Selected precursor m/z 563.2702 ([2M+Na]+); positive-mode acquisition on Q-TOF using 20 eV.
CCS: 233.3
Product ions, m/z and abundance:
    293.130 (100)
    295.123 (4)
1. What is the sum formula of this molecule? C13H22N2O2S
2. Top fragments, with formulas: 293.130 C13H22N2NaO2S+
